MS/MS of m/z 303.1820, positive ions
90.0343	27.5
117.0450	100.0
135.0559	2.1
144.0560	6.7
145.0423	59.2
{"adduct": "[M+H]+", "candidate_formulas": "C16H22N4O2 (+1.5 ppm), C13H23FN4O3 (-2.3 ppm), C11H23ClN8 (+4.3 ppm), C9H19FN10O (+6.6 ppm), C13H26N4O2S (-9.7 ppm); 16 CHNOPSFCl formulas within 10 ppm", "formula": "C16H22N4O2", "name": "2-[4-(1H-1,3-benzodiazole-4-carbonyl)-1,4-diazepan-1-yl]propan-1-ol", "smiles": "CC(CO)N1CCCN(C(=O)c2cccc3[nH]cnc23)CC1", "instrument": "Bruker timsTOF Pro 2", "collision_energy": "60 eV", "ccs": "167.8"}
